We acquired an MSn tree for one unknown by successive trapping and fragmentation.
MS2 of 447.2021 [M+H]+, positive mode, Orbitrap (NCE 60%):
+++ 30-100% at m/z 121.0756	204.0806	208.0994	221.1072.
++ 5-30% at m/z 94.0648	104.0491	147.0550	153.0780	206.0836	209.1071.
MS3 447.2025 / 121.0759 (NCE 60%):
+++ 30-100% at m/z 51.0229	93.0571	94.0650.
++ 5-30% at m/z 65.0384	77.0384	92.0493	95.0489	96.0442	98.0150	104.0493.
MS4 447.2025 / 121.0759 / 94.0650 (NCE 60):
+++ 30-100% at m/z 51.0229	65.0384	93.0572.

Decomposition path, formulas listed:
C25H27N4O4+, minus C18H18N2O4 gives C7H9N2+, minus CHN gives C6H8N+
FORMULA	C25H26N4O4
SMILES	c1(C(CNC(=O)Nc2cc(OC)c(OC)c(OC)c2)c2cccnc2)c[nH]c2ccccc12
NAME	1-[2-(1H-INDOL-3-YL)-2-(PYRIDIN-3-YL)ETHYL]-3-(3,4,5-TRIMETHOXYPHENYL)UREA
